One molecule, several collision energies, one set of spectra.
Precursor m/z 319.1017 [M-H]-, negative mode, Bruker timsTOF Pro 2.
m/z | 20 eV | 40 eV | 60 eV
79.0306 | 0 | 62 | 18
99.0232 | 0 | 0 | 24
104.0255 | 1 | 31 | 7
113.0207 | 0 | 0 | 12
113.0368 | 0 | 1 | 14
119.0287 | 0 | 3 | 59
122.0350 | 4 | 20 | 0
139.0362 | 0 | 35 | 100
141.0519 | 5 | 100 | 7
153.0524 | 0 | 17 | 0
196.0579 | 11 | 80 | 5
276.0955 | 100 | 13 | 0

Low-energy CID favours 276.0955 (C14H12F2N3O-), whereas high-energy CID favours 139.0362 (C8H5F2-).
FRAGMENTS	276.0955 C14H12F2N3O-, 196.0579 C10H8F2NO-, 153.0524 C9H7F2-, 141.0519 C8H7F2-, 139.0362 C8H5F2-, 122.0350 C5H4N3O-, 119.0287 C8H4F-, 113.0207 C6H3F2-
FORMULA	C15H14F2N4O2
SMILES	CC(CNC(=O)c1nccnc1C(N)=O)c1ccc(F)c(F)c1
NAME	N2-[2-(3,4-difluorophenyl)propyl]pyrazine-2,3-dicarboxamide
